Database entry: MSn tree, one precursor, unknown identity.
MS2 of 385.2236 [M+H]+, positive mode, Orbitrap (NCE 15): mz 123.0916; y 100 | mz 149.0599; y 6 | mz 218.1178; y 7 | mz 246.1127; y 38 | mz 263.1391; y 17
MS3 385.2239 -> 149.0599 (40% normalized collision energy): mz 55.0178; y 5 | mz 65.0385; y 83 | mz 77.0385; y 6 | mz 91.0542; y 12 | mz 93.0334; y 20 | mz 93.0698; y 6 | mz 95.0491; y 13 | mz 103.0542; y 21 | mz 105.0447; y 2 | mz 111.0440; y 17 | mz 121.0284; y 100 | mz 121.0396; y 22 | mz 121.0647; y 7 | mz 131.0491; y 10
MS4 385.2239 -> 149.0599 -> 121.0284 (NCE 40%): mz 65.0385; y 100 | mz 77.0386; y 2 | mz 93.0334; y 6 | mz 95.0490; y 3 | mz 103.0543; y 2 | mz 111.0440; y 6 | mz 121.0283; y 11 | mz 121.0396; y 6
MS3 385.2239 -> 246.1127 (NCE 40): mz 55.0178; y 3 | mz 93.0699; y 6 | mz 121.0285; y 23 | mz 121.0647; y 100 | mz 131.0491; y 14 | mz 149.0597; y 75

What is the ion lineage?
C21H29N4O3+ -(C12H20N4O)-> C9H9O2+ -(C2H4)-> C7H5O2+
C21H29N4O3+ -(C7H13N3)-> C14H16NO3+
FORMULA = C21H28N4O3
SMILES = CCOc1ccccc1C(=O)N1CCCC1C(=O)NC(C)c1cn(C)nc1C
